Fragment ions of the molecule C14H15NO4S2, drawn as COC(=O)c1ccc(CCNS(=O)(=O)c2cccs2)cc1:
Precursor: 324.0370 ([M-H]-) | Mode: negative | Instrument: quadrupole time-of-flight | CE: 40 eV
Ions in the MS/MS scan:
+++ over 30%: 134.0374 [C8H6O2-], 149.0607 [C9H9O2-]
++ 5 to 30%: 90.0474 [C7H6-]
